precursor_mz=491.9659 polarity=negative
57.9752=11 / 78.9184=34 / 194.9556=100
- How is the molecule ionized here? [M-H]-
- Suggest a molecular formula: C22H12BrN3O4S
- Precursor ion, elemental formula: C22H11BrN3O4S-
- Structure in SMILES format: N=C1SC(=Cc2ccc(-c3ccc4c(c3)C(=O)NC4=O)o2)C(=O)N1c1ccc(Br)cc1
- Annotated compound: Bioymifi
- MS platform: Orbitrap ID-X
- Which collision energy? NCE 60%
